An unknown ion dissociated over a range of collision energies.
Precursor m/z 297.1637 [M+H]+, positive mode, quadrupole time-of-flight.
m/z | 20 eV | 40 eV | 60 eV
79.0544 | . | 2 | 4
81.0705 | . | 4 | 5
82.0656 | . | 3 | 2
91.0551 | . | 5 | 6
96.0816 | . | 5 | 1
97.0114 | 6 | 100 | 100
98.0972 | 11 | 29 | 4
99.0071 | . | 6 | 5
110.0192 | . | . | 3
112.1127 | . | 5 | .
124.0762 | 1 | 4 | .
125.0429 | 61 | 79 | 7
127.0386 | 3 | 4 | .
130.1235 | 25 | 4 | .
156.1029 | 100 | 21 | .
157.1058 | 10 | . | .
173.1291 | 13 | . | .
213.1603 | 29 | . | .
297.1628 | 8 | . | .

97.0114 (C5H5S+) becomes the base peak at high energy, while 156.1029 (C8H14NO2+) holds that role at low energy.
- Which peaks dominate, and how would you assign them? 213.1603 C11H21N2O2+, 173.1291 C8H17N2O2+, 156.1029 C8H14NO2+, 130.1235 C7H16NO+, 125.0429 C7H9S+, 98.0972 C6H12N+, 97.0114 C5H5S+
- Anyone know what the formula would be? C15H24N2O2S
- Deduced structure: CCC(NC(=O)N1CCC(C)C(OC)C1)c1cccs1
- Proper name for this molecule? 3-methoxy-4-methyl-N-[1-(thiophen-2-yl)propyl]piperidine-1-carboxamide
